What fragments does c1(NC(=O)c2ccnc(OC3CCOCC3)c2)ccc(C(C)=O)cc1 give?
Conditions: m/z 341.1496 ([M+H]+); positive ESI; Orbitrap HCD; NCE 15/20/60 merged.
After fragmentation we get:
| Ion m/z | Relative intensity |
| ---: | ---: |
| 43.0178 | 0.120 |
| 55.0541 | 0.025 |
| 57.0697 | 0.034 |
| 67.0540 | 0.060 |
| 85.0645 | 0.052 |
| 94.0284 | 0.042 |
| 122.0233 | 0.123 |
| 187.0865 | 0.056 |
| 215.0815 | 0.143 |
| 257.0920 | 1.000 |
